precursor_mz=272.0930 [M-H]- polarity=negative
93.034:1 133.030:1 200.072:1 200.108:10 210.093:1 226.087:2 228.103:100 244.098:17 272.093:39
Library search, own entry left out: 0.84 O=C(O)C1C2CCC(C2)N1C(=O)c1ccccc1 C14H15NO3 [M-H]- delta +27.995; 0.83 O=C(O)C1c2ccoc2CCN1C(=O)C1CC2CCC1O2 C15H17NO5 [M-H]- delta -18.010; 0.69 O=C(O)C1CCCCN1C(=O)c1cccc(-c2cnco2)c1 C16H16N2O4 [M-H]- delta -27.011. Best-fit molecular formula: C15H15NO4. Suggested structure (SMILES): O=C(O)C1CCCCN1C(=O)c1coc2ccccc12. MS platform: Bruker timsTOF Pro 2. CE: 20 eV. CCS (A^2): 164.6.
